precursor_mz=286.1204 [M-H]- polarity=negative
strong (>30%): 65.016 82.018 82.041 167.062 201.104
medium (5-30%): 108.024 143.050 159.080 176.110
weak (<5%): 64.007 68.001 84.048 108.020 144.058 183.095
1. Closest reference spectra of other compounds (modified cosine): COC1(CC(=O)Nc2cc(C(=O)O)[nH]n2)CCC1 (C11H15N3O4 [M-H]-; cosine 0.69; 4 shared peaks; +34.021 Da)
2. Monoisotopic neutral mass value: 287.1270
3. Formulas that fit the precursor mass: C10H20F3N3OS (-0.8 ppm), C15H17N3O3 (+2.4 ppm), C12H24ClF2NS (-3.2 ppm), C9H19F2N3O5 (-5.6 ppm), C12H21N3O3S (-9.4 ppm); 27 CHNOPSFCl formulas within 10 ppm
4. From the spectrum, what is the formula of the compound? C15H17N3O3
5. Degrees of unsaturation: 9
6. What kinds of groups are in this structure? carboxylic acid; amide; benzene ring; pyrazole
7. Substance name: 5-[3-(2-methylphenyl)butanamido]-1H-pyrazole-3-carboxylic acid
8. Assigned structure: Cc1ccccc1C(C)CC(=O)Nc1cc(C(=O)O)n[nH]1
9. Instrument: Bruker timsTOF Pro 2
10. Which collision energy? 60 eV
11. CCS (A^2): 170.3
